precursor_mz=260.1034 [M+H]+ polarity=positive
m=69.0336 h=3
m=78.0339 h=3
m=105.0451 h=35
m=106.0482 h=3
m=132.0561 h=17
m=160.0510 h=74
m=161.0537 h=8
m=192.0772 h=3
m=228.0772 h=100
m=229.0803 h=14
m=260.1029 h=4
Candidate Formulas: C13H13N3O3 (+1.7 ppm), C12H18ClNO3 (-5.4 ppm), C13H16ClF2N (+8.5 ppm), C8H19FNO5P (-9.1 ppm); 21 CHNOPSFCl formulas within 10 ppm
Formula: C13H13N3O3
Precursor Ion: C13H14N3O3+
Groups: ester, amide, methoxy, benzene ring, imidazole
Smiles: COC(=O)c1cccc2[nH]c(NC(=O)C3CC3)nc12
Instrument: Bruker timsTOF Pro 2
Collision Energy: stepped 20/40/60 eV
Ccs: 158.9
